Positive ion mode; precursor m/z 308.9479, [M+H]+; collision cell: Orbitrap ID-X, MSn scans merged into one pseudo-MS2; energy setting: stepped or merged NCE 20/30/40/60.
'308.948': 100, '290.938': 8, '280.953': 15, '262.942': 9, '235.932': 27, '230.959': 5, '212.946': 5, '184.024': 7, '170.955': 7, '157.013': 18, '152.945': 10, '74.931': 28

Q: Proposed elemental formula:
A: C9H4BrF3N2O2
Q: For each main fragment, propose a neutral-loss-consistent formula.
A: 290.938 C9H3BrF3N2O+; 280.953 C8H5BrF3N2O+; 262.942 C8H3BrF3N2+; 184.024 C8H3F3N2+
Q: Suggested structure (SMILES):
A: O=C(O)c1cn2cc(Br)cc(C(F)(F)F)c2n1
